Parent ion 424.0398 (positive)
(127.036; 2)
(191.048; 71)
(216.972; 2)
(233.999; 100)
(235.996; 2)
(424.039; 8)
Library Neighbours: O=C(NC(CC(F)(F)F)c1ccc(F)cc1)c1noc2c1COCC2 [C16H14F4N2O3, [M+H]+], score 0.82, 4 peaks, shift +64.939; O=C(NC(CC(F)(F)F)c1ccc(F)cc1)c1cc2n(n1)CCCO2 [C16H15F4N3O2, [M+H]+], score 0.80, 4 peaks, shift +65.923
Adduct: [M+H]+
Formula: C17H14ClF4NO3S
Fragments: 233.999 C8H9ClNO3S+, 191.048 C9H7F4+
Smiles: CC(NC(=O)c1cc(S(C)(=O)=O)ccc1Cl)(c1ccc(F)cc1)C(F)(F)F
Instrument: Bruker timsTOF Pro 2
Collision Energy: 20 eV
Ccs: 188.7
